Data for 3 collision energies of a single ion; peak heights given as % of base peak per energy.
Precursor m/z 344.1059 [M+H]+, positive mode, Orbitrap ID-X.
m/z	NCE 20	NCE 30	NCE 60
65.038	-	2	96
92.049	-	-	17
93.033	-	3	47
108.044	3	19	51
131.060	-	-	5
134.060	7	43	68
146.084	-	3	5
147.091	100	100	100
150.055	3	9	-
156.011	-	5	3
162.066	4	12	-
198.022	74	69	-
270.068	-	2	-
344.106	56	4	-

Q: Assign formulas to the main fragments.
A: 198.022 C8H8NO3S+; 147.091 C9H11N2+; 134.060 C8H8NO+; 92.049 C6H6N+
Q: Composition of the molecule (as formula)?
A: C17H17N3O3S
Q: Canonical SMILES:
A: CC(=O)Nc1ccc(S(=O)(=O)n2cnc3cc(C)c(C)cc32)cc1
